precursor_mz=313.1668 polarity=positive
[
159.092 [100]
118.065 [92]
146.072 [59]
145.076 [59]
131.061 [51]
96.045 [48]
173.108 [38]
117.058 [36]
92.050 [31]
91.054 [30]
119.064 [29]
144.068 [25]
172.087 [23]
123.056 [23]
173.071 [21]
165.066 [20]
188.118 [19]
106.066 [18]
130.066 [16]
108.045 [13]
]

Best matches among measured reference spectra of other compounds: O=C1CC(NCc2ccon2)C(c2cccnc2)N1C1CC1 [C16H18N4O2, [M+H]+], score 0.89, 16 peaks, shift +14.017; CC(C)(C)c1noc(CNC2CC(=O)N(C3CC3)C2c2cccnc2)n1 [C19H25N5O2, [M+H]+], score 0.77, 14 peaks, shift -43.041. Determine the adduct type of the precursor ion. [M+H]+. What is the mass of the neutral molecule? 312.1586. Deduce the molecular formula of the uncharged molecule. C17H20N4O2. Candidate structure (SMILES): Cc1cc(CNC2CC(=O)N(C3CC3)C2c2cccnc2)no1. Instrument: Bruker timsTOF Pro 2. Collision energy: 40 eV. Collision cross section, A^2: 175.5.
